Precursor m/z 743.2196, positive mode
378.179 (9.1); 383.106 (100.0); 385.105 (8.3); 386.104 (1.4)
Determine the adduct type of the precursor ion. [2M+Na]+. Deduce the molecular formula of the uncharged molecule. C15H21FN2O5S. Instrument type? Bruker timsTOF Pro 2. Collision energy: 20/40/60 eV combined. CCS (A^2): 258.4.
